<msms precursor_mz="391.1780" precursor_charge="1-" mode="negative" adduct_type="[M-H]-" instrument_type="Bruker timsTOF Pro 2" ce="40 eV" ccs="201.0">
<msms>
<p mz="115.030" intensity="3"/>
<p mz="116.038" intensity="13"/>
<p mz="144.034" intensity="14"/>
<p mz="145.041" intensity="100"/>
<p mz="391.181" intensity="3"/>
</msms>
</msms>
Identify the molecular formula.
C22H24N4O3
Annotation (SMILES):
COc1ccc(C(CNC(=O)c2nc3ccccc3c(=O)[nH]2)N2CCCC2)cc1
Which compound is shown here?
N-[2-(4-methoxyphenyl)-2-(pyrrolidin-1-yl)ethyl]-4-oxo-3,4-dihydroquinazoline-2-carboxamide
